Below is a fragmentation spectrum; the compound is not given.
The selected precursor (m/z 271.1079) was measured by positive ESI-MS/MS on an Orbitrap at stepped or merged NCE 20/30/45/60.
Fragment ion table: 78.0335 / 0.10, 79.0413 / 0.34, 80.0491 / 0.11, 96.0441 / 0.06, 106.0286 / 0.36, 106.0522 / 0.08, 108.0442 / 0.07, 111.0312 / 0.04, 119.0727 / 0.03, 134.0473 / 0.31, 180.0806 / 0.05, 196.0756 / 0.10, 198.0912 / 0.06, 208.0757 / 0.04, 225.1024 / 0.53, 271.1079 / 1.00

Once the [M+H]+ adduct is accounted for, M = 271.1079 - 1.0073 = 270.1006 Da.
Against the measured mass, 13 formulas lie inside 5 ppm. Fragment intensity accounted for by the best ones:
C15H14N2O3 +0.7 ppm, 100%
C12H15FN2O4 -3.6 ppm, 90%
C9H15N6O2P +4.5 ppm, 75%
Formula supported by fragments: C15H14N2O3, +0.7 ppm, RDBE 10.
Product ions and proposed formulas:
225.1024 C14H13N2O+, loss of formic acid (or H2O + CO) (CH2O2)
134.0473 C7H6N2O+, loss of C8H9O2
106.0522 C6H6N2+, loss of C9H9O3
106.0286 C6H4NO+, loss of C9H11NO2
80.0491 C5H6N+, loss of C10H9NO3
79.0413 C5H5N+, loss of C10H10NO3
78.0335 C5H4N+, loss of C10H11NO3
Fragment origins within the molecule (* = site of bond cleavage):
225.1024 *C(Cc1ccccc1)NC(=O)c1cccnc1
134.0473 *C(*)NC(=O)c1cccnc1
106.0286 *C(=O)c1cccnc1
80.0491 *c1cccnc1
Identity: 3-phenyl-2-[(pyridin-3-yl)formamido]propanoic acid, C15H14N2O3, structure c1cccc(CC(NC(=O)c2cccnc2)C(=O)O)c1.
